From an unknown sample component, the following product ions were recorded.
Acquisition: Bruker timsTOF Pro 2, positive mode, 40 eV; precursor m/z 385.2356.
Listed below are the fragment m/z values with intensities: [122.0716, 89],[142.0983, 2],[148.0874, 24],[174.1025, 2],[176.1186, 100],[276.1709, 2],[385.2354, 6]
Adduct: [M+H]+
Formula: C20H28N6O2
Smiles: Cc1cnc(N2CCC(N3C(=O)NC4CN(C(=O)C5CC5)CCC43)CC2)nc1
